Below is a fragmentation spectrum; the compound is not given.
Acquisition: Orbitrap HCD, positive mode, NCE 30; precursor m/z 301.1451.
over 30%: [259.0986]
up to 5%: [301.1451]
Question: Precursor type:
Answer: [M+H]+
Question: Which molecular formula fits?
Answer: C16H17FN4O
Question: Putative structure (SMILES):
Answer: Cc1nnc(OC(C)C)c2nn(-c3ccccc3F)c(C)c12
